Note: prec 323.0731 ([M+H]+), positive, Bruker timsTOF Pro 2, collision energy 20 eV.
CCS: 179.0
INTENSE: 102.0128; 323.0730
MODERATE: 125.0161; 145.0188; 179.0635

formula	C14H15ClN4OS
fragments	102.0128 C2H4N3S+
smiles	O=C(Nc1nncs1)NC(c1ccc(Cl)cc1)C1CCC1
